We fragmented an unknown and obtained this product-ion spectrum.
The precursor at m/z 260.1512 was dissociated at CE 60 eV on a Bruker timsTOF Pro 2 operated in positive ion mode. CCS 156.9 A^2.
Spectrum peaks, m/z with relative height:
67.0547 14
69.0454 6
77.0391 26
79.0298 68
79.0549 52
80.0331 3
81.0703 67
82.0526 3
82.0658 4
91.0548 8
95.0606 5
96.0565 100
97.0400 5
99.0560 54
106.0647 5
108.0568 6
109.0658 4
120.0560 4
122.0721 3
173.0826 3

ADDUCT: [M+H]+
FORMULA: C13H17N5O
SMILES: Cc1nnc(CC2CCC(Nc3cnccn3)C2)o1
NAME: N-[(1S,3R)-3-[(5-methyl-1,3,4-oxadiazol-2-yl)methyl]cyclopentyl]pyrazin-2-amine
